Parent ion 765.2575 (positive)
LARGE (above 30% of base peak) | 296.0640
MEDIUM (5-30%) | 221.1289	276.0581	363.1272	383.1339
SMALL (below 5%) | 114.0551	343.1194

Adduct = [2M+H]+
Neutral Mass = 382.1253
Formula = C17H17F3N4O3
Groups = amide; benzene ring; morpholine; pyrazole; trifluoromethyl
Smiles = O=C(c1cc(NC(=O)c2[nH]ncc2C(F)(F)F)ccc1C)N1CCOCC1
Instrument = Bruker timsTOF Pro 2
Collision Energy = 60 eV
Ccs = 250.8
